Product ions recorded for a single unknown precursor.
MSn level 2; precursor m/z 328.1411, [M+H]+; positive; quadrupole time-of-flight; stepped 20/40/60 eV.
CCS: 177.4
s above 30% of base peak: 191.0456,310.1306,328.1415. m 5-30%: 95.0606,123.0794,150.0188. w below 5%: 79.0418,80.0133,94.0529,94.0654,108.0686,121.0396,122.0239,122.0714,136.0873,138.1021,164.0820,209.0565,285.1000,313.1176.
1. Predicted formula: C16H17N5O3
2. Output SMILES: Cc1oc2ncn(C)c(=O)c2c1C(=O)Nc1ccc(N(C)C)nc1
